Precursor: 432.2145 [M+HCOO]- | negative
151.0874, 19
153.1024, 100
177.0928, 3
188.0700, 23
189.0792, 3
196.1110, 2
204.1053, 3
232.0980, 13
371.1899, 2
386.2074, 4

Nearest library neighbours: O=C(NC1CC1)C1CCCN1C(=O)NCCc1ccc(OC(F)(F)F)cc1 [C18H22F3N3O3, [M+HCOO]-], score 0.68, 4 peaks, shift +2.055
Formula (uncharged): C21H29N3O4
What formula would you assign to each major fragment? 188.0700 C11H10NO2-, 153.1024 C8H13N2O-, 151.0874 C8H11N2O-
Which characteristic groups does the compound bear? lactam; methoxy; urea; benzene ring; piperidine
Annotated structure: C=CCc1cc(CNC(=O)N2CCCC3C(=O)N(C)CC32)cc(OC)c1OC
Which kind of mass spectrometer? Bruker timsTOF Pro 2
Energy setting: 40 eV
Collision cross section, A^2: 218.1
